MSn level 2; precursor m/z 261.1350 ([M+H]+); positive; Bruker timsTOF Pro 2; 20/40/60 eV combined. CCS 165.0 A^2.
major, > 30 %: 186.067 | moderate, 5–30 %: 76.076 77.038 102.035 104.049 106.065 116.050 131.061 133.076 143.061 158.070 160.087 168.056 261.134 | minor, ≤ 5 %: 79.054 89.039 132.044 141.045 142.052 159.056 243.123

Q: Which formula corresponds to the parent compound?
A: C13H16N4O2
Q: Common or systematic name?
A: 3-(3-hydroxypropyl)-1-(1-phenyl-1H-pyrazol-4-yl)urea
Q: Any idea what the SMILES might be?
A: O=C(NCCCO)Nc1cnn(-c2ccccc2)c1
